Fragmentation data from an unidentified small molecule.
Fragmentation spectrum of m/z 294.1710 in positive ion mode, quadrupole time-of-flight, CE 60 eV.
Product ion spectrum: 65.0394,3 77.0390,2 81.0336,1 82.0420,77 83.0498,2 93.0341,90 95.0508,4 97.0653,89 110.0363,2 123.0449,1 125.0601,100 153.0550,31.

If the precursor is [M+H]+, then M = 294.1710 - 1.0073 = 293.1637 Da.
Tolerance 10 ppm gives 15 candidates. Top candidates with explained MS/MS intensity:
C9H23N7O2S +1.1 ppm, 77%
C16H23NO4 +3.5 ppm, 100%
C14H20FN5O -5.0 ppm, 92%
Only C16H23NO4 explains m/z 153.0550, assigning it to C8H9O3+; C14H20FN5O does not.
Formula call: C16H23NO4 | +3.5 ppm | RDBE 6
Top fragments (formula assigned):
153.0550 C8H9O3+, loss of C8H15NO
125.0601 C7H9O2+, loss of C9H15NO2
97.0653 C6H9O+, loss of C10H15NO3
95.0508 C6H7O+, loss of C10H17NO3
93.0341 C6H5O+, loss of C10H19NO3
82.0420 C5H6O+, loss of C11H18NO3
Compound: COC(=O)c1oc(CN(CC2CCOC2)C2CC2)cc1C; Formula: C16H23NO4
